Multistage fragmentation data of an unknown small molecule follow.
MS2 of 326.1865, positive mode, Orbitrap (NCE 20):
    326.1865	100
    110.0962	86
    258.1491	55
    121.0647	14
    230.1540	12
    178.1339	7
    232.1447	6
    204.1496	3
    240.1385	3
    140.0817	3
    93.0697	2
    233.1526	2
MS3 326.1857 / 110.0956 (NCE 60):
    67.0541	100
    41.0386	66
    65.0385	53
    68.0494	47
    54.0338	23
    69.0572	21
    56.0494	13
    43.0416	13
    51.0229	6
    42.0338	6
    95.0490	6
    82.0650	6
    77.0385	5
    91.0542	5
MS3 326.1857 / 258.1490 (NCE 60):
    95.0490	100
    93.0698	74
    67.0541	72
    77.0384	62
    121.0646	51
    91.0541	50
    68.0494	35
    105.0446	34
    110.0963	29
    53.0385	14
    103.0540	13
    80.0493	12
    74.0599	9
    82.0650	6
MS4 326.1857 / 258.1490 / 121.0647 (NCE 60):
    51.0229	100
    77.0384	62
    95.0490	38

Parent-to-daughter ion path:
C19H24N3O2+, minus C12H12N2O2 gives C7H12N+
C19H24N3O2+, minus C3H4N2 gives C16H20NO2+, minus C8H11NO gives C8H9O+
Question: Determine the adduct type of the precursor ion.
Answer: [M+H]+
Question: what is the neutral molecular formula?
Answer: C19H23N3O2
Question: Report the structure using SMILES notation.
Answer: CC(Oc1ccccc1)C(=O)N1C2CCC1CC(n1cccn1)C2
